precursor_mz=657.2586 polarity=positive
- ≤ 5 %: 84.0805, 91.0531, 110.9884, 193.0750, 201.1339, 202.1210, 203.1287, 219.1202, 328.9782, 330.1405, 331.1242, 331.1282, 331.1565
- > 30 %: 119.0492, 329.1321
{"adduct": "[2M+H]+", "formula": "C18H20N2O2S", "fragments": "329.1321 C18H21N2O2S+, 119.0492 C8H7O+, 91.0531 C7H7+, 84.0805 C5H10N+", "diagnostic_ions": "84.0805 = tetrahydropyridinium (piperidine type)", "name": "N-[1-(4-methylbenzoyl)piperidin-4-yl]thiophene-3-carboxamide", "smiles": "Cc1ccc(C(=O)N2CCC(NC(=O)c3ccsc3)CC2)cc1", "instrument": "Bruker timsTOF Pro 2", "collision_energy": "20/40/60 eV combined"}
